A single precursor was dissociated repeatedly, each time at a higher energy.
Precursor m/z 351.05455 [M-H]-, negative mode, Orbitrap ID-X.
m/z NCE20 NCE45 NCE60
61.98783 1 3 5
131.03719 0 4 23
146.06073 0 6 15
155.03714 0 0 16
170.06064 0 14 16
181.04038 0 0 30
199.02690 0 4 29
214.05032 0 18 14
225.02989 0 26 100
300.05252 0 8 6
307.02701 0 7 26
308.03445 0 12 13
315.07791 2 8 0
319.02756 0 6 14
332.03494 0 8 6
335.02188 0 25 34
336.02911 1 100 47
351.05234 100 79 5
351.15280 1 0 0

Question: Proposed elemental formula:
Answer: C19H13ClN2O3
Question: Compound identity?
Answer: Antifungal agent 1
Question: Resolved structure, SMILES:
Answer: Cn1c2c(c3cc(O)ccc31)C(=O)C(Nc1ccc(Cl)cc1)=CC2=O
